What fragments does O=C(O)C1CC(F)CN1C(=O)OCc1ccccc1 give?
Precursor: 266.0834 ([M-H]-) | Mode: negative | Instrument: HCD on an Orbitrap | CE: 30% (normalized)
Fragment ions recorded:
above 30% of base peak: m/z 107.0495 [C7H7O-]
5-30%: m/z 66.0343 [C4H4N-]	135.0444 [C8H7O2-]	138.0188 [C6H4NO3-]	158.0250	202.0863 [C12H12NO2-]
below 5%: m/z 68.0499 [C4H6N-]	110.0241 [C5H4NO2-]	121.0287	134.0365 [C8H6O2-]	151.0392	266.0823 [C13H13FNO4-]
